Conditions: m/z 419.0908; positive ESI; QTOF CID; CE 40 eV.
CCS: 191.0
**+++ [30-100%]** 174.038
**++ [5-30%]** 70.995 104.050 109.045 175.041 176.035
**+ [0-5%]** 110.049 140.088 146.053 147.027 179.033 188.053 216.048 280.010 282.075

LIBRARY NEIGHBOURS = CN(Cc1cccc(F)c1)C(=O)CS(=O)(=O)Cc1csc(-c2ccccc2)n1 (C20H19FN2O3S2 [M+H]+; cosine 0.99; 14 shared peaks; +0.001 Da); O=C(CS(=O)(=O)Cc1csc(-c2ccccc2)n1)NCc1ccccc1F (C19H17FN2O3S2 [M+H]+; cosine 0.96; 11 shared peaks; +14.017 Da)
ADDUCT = [M+H]+
NEUTRAL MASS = 418.0821
FORMULA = C20H19FN2O3S2
FRAGMENTS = 280.010 C12H10NO3S2+; 109.045 C7H6F+; 104.050 C7H6N+
SMILES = CN(Cc1ccccc1F)C(=O)CS(=O)(=O)Cc1csc(-c2ccccc2)n1
